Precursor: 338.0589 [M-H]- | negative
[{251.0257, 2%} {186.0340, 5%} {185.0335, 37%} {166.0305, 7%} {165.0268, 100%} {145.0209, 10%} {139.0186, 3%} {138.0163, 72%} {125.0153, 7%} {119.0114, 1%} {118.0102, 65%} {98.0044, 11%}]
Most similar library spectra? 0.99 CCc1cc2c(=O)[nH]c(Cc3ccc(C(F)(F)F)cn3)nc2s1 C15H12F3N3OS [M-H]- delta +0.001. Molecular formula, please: C15H12F3N3OS. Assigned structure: Cc1sc2nc(Cc3ccc(C(F)(F)F)cn3)[nH]c(=O)c2c1C. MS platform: Bruker timsTOF Pro 2. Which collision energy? 60 eV. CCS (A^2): 173.5.
